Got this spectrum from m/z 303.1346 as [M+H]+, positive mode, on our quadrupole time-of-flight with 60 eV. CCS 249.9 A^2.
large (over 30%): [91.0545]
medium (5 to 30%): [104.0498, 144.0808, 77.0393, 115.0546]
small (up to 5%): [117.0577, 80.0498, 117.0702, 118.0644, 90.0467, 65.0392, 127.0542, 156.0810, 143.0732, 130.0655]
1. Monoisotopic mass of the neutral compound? 302.1267
2. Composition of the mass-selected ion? C16H19N2O4+
3. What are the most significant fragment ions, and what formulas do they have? 144.0808 C10H10N+; 117.0577 C8H7N+; 115.0546 C9H7+; 104.0498 C7H6N+; 91.0545 C7H7+; 80.0498 C5H6N+; 77.0393 C6H5+
4. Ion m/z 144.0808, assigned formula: C10H10N+
5. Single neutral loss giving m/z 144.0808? C6H9NO4
6. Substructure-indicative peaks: 91.0545 = benzyl/tropylium; 77.0393 = phenyl
7. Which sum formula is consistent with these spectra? C16H18N2O4
8. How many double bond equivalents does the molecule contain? 9
9. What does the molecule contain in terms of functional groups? amide, alcohol, methoxy, benzene ring
10. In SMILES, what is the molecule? COC(C(=O)N1CC(c2cc(CO)on2)C1)c1ccccc1
